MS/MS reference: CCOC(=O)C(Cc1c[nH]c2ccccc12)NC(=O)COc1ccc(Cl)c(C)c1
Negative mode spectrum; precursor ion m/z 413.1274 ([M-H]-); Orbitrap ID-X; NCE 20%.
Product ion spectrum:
413.1250; 3%,
284.0675; 29%,
238.0258; 69%,
226.0624; 10%,
210.0311; 3%,
194.0363; 5%,
182.0363; 36%,
141.0101; 100%,
96.0083; 2%
